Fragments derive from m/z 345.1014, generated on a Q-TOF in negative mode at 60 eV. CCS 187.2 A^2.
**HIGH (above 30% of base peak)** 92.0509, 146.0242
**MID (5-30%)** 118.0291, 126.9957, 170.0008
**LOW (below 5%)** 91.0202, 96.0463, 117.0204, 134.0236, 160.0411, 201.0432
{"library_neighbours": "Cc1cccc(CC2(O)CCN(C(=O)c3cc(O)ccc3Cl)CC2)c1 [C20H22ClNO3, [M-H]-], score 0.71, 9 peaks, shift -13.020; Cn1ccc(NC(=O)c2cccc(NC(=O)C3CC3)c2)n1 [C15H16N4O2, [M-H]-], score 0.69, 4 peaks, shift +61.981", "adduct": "[M-H]-", "candidate_formulas": "C10H21Cl2FN6O2 (-0.1 ppm), C18H19ClN2O3 (+0.7 ppm), C12H21ClF2N2O5 (-5.9 ppm); 90 CHNOPSFCl formulas within 10 ppm", "formula": "C18H19ClN2O3", "precursor_ion": "C18H18ClN2O3-", "fragments": "146.0242 C8H4NO2-; 126.9957 C6H4ClO-; 92.0509 C6H6N-", "smiles": "O=C(c1cc(O)ccc1Cl)N1CCC(O)(Cc2ccncc2)CC1"}
